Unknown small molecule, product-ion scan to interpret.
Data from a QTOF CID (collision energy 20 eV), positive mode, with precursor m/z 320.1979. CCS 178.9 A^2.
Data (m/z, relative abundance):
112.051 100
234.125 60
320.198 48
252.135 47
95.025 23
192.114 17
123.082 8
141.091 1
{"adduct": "[M+H]+", "formula": "C17H25N3O3", "smiles": "C1CCC(CC(=O)O)(NC(=O)c2ccnn2C2CCCC2)CC1"}
